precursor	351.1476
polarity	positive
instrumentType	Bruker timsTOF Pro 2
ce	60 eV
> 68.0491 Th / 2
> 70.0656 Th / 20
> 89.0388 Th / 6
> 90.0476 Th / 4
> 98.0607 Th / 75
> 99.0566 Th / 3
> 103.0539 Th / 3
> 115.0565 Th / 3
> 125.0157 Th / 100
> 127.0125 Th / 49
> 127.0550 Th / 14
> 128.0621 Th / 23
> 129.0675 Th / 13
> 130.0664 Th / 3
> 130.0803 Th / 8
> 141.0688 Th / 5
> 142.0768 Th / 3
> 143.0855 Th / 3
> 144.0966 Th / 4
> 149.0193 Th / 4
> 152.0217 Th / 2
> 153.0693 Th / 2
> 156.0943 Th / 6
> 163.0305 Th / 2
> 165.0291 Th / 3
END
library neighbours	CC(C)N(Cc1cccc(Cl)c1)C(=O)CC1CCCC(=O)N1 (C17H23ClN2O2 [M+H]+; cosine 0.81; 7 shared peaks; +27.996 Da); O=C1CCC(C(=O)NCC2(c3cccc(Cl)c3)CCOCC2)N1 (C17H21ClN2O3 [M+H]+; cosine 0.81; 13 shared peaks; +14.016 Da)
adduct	[M+H]+
neutral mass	350.1397
candidate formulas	C18H23ClN2O3 (+1.7 ppm), C16H22N4O3S (-2.7 ppm), C18H23ClF4 (-6.0 ppm), C11H22N6O5S (+8.8 ppm); 75 CHNOPSFCl formulas within 10 ppm
formula	C18H23ClN2O3
fragments	128.0621 C10H8+, 127.0550 C10H7+, 125.0157 C7H6Cl+, 98.0607 C5H8NO+, 70.0656 C4H8N+
diagnostic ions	125.0157 = chlorobenzyl
smiles	O=C1CCCC(C(=O)NCC2(c3ccc(Cl)cc3)CCOCC2)N1
name	(2R)-N-{[4-(4-chlorophenyl)oxan-4-yl]methyl}-6-oxopiperidine-2-carboxamide
